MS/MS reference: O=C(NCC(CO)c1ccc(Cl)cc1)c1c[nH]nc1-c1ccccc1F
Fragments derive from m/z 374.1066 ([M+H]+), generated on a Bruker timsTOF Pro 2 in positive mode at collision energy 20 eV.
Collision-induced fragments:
# MZ|Relative|Ion
168.058|2.9|
186.069|6.2|C9H13ClNO+
189.047|100.0|
356.096|6.9|C19H16ClFN3O+
374.107|8.3|C19H18ClFN3O2+
Ion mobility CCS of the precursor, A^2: 181.9
